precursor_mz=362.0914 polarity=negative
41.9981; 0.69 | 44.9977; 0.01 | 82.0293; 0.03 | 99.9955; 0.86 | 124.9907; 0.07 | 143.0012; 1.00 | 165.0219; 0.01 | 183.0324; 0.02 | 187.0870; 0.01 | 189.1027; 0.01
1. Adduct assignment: [M+HCOO]-
2. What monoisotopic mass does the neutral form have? 317.0931
3. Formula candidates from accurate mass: C16H16ClN3O2 (+0.3 ppm), C8H18Cl2FN7O (-0.6 ppm), C10H17F2NO8 (+3.1 ppm); 25 CHNOPSFCl formulas within 5 ppm
4. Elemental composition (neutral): C16H16ClN3O2
5. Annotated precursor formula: C17H17ClN3O4-
6. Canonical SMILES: C1CC(=O)NC(c2ccccc2)C1NC(=O)c1cc(Cl)c[nH]1
7. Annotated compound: rac-4-chloro-N-[(2R,3S)-6-oxo-2-phenylpiperidin-3-yl]-1H-pyrrole-2-carboxamide
8. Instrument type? Orbitrap ID-X
9. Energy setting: NCE 60%
